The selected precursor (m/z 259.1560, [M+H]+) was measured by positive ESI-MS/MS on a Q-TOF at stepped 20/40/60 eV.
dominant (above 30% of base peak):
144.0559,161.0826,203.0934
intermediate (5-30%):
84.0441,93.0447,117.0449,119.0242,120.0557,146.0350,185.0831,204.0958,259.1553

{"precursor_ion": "C14H19N4O+", "formula": "C14H18N4O", "smiles": "CC(C)(C)N1CC(Nc2ccc(C#N)nc2)CC1=O"}
